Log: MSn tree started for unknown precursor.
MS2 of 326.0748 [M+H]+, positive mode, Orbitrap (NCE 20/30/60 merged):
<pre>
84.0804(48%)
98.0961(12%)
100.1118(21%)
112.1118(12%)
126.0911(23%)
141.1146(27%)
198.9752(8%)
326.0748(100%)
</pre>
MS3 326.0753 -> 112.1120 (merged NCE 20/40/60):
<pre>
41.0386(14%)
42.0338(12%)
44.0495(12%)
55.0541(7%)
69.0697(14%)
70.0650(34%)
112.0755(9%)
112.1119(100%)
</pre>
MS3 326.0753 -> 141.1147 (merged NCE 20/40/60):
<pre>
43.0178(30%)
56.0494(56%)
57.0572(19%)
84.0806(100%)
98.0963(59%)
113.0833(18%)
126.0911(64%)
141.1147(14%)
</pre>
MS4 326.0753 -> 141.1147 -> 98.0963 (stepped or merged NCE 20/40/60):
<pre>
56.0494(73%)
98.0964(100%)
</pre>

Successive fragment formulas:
C15H21BrNO2+ -(C8H7BrO2)-> C7H14N+
C15H21BrNO2+ -(C7H6BrO)-> C8H15NO+ -(C2H3O)-> C6H12N+
FORMULA	C15H20BrNO2
SMILES	Cc1cc(OCC(=O)N2CCC(C)CC2)ccc1Br
